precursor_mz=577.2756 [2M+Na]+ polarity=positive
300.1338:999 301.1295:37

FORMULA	C14H19N3O3
INSTRUMENT	Bruker timsTOF Pro 2
COLLISION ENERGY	20 eV
CCS	241.9
